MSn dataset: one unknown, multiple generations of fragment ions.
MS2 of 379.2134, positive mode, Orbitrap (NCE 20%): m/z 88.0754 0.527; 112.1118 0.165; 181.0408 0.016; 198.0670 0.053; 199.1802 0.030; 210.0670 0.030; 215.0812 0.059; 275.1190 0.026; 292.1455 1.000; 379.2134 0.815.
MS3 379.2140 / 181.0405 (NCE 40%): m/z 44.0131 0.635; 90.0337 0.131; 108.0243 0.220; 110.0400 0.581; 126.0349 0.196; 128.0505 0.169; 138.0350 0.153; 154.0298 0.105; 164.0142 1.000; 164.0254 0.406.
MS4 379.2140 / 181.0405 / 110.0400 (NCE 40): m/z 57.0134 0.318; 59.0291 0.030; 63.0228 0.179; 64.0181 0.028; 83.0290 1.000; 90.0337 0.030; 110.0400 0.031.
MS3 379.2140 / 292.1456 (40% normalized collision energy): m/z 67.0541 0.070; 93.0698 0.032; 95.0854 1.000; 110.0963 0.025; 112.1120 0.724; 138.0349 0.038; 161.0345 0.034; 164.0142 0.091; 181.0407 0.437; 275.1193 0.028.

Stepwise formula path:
C19H28FN4O3+, minus C11H22N2O gives C8H6FN2O2+, minus C2HNO2 gives C6H5FN+
C19H28FN4O3+, minus C4H9NO gives C15H19FN3O2+
What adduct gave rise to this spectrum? [M+H]+
Neutral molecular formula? C19H27FN4O3
Identify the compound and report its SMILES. NC(=O)c1ccc(F)c(NC(=O)NCC2(N3CCOCC3)CCCCC2)c1
